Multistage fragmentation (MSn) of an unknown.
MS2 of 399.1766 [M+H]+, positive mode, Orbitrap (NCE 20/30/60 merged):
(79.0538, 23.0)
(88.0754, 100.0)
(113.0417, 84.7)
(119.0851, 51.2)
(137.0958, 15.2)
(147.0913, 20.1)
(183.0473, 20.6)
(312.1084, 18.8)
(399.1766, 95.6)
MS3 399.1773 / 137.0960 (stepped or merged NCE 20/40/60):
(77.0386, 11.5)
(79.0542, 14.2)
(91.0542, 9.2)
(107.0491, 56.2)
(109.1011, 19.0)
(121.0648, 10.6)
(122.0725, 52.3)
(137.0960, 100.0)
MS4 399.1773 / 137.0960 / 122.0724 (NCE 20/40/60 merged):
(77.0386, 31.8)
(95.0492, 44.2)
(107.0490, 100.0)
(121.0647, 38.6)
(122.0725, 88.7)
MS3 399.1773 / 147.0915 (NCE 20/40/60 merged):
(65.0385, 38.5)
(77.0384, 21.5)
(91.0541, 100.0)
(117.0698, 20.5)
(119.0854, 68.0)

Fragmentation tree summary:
C19H31N2O3S2+, minus C10H18N2O2S2 gives C9H13O+, minus CH3 gives C8H10O+
Formula	C19H30N2O3S2
Smiles	O=S(=O)(NCC1(N2CCOCC2)CCSCC1)c1cc(C)c(C)cc1C
